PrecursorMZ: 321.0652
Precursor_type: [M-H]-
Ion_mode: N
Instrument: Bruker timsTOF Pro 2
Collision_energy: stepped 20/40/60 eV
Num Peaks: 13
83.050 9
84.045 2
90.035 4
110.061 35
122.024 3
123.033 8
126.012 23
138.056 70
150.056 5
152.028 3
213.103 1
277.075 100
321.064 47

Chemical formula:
C15H15ClN2O4
Identify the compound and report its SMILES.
O=C1C(NC(=O)C2(C(=O)O)CC2)CCN1c1ccccc1Cl
Compound:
1-{[1-(2-chlorophenyl)-2-oxopyrrolidin-3-yl]carbamoyl}cyclopropane-1-carboxylic acid
